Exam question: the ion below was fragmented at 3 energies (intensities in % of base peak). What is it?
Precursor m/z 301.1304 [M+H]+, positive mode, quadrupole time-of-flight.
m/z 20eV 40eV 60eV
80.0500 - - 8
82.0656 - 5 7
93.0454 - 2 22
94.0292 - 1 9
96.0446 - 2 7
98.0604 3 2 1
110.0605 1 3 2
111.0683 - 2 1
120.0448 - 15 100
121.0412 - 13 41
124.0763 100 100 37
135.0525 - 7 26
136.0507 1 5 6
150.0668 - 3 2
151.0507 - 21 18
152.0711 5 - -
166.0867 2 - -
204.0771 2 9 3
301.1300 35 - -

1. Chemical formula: C15H16N4O3
2. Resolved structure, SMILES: n1cc(C)oc1CCCc1nc(-c2ccncc2OC)no1
